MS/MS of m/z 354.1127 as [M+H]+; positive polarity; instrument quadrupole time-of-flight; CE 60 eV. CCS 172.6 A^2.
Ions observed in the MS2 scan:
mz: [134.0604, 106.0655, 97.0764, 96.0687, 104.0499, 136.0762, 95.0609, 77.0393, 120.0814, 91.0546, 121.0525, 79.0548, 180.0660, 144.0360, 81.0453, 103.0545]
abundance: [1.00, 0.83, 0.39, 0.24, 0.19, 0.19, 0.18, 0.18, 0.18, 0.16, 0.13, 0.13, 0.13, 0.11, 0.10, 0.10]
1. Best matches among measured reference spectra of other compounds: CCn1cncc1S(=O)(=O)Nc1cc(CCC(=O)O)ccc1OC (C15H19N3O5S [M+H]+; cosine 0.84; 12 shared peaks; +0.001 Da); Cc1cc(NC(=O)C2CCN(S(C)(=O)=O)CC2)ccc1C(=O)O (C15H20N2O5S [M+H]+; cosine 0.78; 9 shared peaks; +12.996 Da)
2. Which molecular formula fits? C15H19N3O5S
3. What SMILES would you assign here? COc1ccc(CCC(=O)O)cc1NS(=O)(=O)c1cnc(C)n1C
4. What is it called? 3-[3-(1,2-dimethyl-1H-imidazole-5-sulfonamido)-4-methoxyphenyl]propanoic acid
